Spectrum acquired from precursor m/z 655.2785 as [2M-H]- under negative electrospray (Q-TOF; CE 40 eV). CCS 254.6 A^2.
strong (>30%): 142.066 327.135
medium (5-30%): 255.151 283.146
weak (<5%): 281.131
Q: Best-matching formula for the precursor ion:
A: C36H39N4O8-
Q: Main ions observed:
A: 327.135 C18H19N2O4-, 283.146 C17H19N2O2-, 255.151 C16H19N2O-, 142.066 C10H8N-
Q: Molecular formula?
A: C18H20N2O4
Q: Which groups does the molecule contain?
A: carboxylic acid; amide; benzene ring; pyridine
Q: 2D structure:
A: Cc1cc(C(=O)N(CC(=O)O)C2CCOCC2)c2ccccc2n1
Q: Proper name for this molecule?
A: 2-[1-(2-methylquinolin-4-yl)-N-(oxan-4-yl)formamido]acetic acid
